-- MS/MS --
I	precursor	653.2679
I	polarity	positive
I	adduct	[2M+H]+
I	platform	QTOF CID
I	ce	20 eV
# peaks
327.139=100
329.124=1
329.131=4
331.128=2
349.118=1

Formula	C15H22N2O4S
